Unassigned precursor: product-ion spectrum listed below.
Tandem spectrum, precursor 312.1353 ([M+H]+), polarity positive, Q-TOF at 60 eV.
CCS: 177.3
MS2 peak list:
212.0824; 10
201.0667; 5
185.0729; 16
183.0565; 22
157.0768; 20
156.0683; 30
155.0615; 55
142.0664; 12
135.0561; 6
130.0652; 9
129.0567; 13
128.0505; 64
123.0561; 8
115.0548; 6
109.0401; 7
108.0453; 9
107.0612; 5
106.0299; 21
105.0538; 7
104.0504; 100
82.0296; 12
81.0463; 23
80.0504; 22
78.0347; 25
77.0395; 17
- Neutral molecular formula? C17H17N3O3
- Propose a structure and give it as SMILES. c1(-c2ccccc2)ncc(C(=O)N(CC(=O)O)C2CCC2)cn1
